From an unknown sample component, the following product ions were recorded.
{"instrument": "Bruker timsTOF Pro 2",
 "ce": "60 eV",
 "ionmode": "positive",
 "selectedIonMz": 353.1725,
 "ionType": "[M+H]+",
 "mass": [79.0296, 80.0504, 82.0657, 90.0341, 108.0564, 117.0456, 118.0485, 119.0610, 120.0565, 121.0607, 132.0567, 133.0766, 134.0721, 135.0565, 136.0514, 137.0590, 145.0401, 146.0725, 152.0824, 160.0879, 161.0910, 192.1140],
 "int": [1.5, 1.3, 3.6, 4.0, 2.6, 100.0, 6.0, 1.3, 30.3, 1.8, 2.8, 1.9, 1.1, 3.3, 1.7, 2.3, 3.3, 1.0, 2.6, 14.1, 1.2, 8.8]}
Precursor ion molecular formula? C18H21N6O2+
What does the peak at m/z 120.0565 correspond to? C6H6N3+
Which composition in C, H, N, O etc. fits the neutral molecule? C18H20N6O2
Functional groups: amide, methoxy, aniline nitrogen, pyridine, pyrrolidine, pyrimidine
Q: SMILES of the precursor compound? COC1CC(CNC(=O)c2ccc3cc[nH]c3n2)N(c2ccncn2)C1
